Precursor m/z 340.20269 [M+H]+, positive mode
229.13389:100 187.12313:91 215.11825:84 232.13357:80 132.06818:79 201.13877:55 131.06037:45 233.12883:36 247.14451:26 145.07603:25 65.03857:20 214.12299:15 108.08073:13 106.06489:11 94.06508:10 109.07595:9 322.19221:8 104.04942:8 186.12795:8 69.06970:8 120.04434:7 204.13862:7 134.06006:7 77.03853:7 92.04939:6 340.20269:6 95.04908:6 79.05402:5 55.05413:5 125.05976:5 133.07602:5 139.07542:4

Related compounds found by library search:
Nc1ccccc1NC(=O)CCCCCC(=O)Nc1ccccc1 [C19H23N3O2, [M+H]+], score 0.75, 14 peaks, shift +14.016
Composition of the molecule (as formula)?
C20H25N3O2
Identify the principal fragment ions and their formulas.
233.12883 C13H17N2O2+; 232.13357 C14H18NO2+; 229.13389 C14H17N2O+; 215.11825 C13H15N2O+; 201.13877 C13H17N2+; 187.12313 C12H15N2+; 132.06818 C8H8N2+; 131.06037 C8H7N2+
Unsaturation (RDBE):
10
Instrument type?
Orbitrap ID-X, MSn scans merged into one pseudo-MS2
Collision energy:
NCE 20/30/40/60 merged
